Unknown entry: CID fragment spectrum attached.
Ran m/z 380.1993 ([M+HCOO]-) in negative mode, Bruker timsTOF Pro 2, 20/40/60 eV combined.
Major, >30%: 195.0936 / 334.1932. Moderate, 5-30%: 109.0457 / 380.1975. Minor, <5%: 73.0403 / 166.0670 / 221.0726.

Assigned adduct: [M+HCOO]-. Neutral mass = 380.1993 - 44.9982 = 335.2011 Da.
Accurate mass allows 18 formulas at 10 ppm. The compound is C18H26FN3O2 (+0.6 ppm, 7 rings plus double bonds).
Key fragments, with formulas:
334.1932 C18H25FN3O2-, loss of formic acid from the adduct (CH2O2)
195.0936 C10H12FN2O-, loss of C9H15NO3
109.0457 C7H6F-, loss of C12H21N3O4
73.0403 C2H5N2O-, loss of C17H22FNO3
Annotated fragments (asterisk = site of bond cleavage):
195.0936 *NCC(=O)NCCc1ccc(F)cc1
109.0457 *Cc1ccc(F)cc1
Structure: CC1CCCCC1NC(=O)NCC(=O)NCCc1ccc(F)cc1 (C18H26FN3O2).
